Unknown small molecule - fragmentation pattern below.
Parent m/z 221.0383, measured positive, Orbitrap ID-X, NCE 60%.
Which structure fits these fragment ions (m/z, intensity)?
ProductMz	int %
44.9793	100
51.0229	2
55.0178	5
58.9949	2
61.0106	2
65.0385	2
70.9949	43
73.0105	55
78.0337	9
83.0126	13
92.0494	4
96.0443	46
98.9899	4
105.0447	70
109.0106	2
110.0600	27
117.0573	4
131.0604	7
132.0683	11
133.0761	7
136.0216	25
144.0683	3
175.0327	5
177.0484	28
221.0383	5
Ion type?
[M+H]+
Neutral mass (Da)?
220.0306
Which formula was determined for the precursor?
C10H9N2O2S+
Fragment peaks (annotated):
177.0484 C9H9N2S+, 175.0327 C9H7N2S+, 78.0337 C5H4N+
State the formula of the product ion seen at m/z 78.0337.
C5H4N+
Which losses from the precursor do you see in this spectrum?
CO2 (carbon dioxide) to 177.0484; CH2O2 (formic acid (or H2O + CO)) to 175.0327
Which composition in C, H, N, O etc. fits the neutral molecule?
C10H8N2O2S
What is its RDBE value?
8
Functional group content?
carboxylic acid, pyridine, thiazole
Output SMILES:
Cc1nc(-c2ccccn2)sc1C(=O)O
